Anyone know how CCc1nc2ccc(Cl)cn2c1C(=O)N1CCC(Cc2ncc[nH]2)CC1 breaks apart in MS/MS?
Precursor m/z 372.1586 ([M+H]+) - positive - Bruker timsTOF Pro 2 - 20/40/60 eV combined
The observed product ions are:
207.0322 100 C10H8ClN2O+
372.1589 70 C19H23ClN5O+
192.1140 65 C10H14N3O+
179.0378 31 C9H8ClN2+
111.9949 28
181.0533 15 C9H10ClN2+
149.1081 12 C9H13N2+
144.0685 7 C9H8N2+
81.0456 6 C4H5N2+
